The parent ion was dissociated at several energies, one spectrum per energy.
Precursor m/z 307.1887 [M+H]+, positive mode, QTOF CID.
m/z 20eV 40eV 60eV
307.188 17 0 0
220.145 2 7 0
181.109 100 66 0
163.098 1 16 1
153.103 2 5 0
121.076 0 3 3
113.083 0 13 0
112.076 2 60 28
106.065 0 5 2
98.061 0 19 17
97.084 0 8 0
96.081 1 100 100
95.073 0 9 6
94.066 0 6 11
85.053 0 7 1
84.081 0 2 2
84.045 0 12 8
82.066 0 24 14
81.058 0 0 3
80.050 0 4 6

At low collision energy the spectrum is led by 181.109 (C8H13N4O+); at high energy, 96.081 (C6H10N+) takes over.
FRAGMENTS: 181.109 C8H13N4O+; 163.098 C8H11N4+; 112.076 C6H10NO+; 98.061 C5H8NO+; 96.081 C6H10N+; 94.066 C6H8N+; 84.045 C4H6NO+; 82.066 C5H8N+
FORMULA: C14H22N6O2
NAME: 1-[(5-tert-butyl-1,2,4-oxadiazol-3-yl)methyl]-3-[(1H-1,2,3-triazol-1-yl)methyl]pyrrolidin-3-ol
SMILES: n1oc(C(C)(C)C)nc1CN1CCC(O)(Cn2ccnn2)C1
